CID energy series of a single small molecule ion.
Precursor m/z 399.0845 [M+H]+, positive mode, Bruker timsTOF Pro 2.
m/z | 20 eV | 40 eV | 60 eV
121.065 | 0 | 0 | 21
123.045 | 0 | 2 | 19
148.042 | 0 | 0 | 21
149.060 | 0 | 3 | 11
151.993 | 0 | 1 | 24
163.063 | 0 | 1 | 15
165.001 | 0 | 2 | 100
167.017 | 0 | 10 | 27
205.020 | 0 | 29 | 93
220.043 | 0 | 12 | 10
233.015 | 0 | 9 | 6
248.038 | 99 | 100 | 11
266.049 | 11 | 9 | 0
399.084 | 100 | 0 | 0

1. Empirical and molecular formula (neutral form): C20H18N2O3S2
2. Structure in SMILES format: O(C)c1cccc(-c2nc(C(=O)N3CCSc4ccccc43)cs2)c1OC
